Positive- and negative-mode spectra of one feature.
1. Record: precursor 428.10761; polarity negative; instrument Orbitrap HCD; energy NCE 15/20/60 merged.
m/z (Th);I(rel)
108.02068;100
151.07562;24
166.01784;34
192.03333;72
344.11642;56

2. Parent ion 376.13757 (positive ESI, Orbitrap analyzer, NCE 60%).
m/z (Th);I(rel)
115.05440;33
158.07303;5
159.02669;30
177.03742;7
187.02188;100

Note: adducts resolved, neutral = 393.1382 from 428.10761 as [M+Cl]-, 393.1409 from 376.13757 as [M+H-H2O]+.
Question: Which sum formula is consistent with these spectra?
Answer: C23H23NO3S
Question: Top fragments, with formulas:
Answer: from the [M+Cl]- precursor, 151.07562 C9H11O2-
Question: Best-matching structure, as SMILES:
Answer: COc1ccc2c(c1)CCCC2(O)CNC(=O)c1ccc(-c2ccsc2)cc1
Question: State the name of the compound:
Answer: N-[(1-hydroxy-6-methoxy-1,2,3,4-tetrahydronaphthalen-1-yl)methyl]-4-(thiophen-3-yl)benzamide
